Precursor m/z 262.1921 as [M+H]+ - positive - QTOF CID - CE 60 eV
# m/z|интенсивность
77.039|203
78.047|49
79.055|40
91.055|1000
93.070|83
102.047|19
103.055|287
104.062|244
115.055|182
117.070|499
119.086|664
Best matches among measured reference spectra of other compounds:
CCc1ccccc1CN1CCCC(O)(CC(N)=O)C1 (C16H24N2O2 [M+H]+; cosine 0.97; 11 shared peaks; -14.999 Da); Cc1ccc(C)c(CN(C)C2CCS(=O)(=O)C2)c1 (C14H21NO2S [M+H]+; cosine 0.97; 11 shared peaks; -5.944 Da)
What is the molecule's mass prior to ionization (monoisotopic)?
261.1841
What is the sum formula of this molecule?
C15H23N3O
Give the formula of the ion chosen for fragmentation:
C15H24N3O+
Fragment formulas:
119.086 C9H11+, 117.070 C9H9+, 104.062 C8H8+, 103.055 C8H7+, 91.055 C7H7+
Is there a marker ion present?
91.055 = benzyl/tropylium, 77.039 = phenyl
Sum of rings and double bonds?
6
Proper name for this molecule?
4-[2-(4-methylphenyl)ethyl]-1,4-diazepane-1-carboxamide
Tentative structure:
Cc1ccc(CCN2CCCN(C(N)=O)CC2)cc1
